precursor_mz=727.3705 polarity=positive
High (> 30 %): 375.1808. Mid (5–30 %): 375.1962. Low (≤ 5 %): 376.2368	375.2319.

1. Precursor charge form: [2M+Na]+
2. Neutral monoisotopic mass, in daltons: 352.1899
3. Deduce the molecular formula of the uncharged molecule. C20H24N4O2
4. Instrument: Bruker timsTOF Pro 2
5. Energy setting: 20 eV
6. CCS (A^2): 281.7
